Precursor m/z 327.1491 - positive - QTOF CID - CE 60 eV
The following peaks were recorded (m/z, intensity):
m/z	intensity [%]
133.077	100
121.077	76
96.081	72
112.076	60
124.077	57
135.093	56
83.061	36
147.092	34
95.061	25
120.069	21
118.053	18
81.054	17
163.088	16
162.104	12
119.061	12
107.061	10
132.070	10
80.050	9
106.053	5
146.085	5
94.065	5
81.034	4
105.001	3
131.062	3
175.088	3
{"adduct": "[M+H]+", "formula": "C14H22N4O3S", "smiles": "CN1C(=O)CCC(CNS(=O)(=O)C2CC2)C1c1nccn1C"}
